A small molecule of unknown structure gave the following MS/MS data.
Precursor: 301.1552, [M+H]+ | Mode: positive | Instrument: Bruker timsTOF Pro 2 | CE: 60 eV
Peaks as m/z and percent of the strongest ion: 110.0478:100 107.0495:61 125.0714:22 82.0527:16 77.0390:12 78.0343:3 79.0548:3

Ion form [M+H]+; neutral M computed as 301.1552 - 1.0073 = 300.1479.
33 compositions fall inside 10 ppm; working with C17H20N2O3 (+1.8 ppm; RDBE 9).
Here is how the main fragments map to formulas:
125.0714 C6H9N2O+, loss of C11H12O2
110.0478 C5H6N2O+, loss of C12H15O2
107.0495 C7H7O+, loss of C10H14N2O2; hydroxybenzyl
82.0527 C4H6N2+, loss of C13H15O3
78.0343 C5H4N+, loss of C12H17NO3
77.0390 C6H5+, loss of C11H16N2O3; phenyl
Matched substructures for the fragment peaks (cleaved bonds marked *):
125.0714 *Nc1ncccc1OC
110.0478 *Nc1ncccc1O*
78.0343 *c1cccnc1*
77.0390 *c1ccc(*)cc1
All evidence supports C17H20N2O3 with the connectivity CCOc1ccc(CCC(=O)Nc2ncccc2OC)cc1.
